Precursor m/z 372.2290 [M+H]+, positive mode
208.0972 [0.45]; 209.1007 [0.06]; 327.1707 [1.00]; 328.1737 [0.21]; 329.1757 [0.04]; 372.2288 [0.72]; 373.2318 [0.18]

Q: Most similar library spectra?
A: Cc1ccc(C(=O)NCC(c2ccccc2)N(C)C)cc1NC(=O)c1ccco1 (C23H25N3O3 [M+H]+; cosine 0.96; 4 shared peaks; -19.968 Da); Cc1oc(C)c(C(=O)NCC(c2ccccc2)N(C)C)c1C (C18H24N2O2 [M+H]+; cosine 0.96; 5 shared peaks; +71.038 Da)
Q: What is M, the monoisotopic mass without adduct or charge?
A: 371.2209
Q: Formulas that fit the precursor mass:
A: C13H31ClFN7O2 (+1.5 ppm), C21H29N3O3 (+2.2 ppm), C19H31F2N3S (+2.8 ppm), C19H28F3N3O (+8.8 ppm), C17H25N9O (+9.5 ppm); 43 CHNOPSFCl formulas within 10 ppm
Q: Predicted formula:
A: C21H29N3O3
Q: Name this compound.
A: N-[2-(dimethylamino)-2-phenylethyl]-3-(1,3-dioxo-octahydro-1H-isoindol-2-yl)propanamide
Q: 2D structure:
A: CN(C)C(CNC(=O)CCN1C(=O)C2CCCCC2C1=O)c1ccccc1
Q: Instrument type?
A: Bruker timsTOF Pro 2
Q: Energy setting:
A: 20 eV
Q: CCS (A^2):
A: 188.8
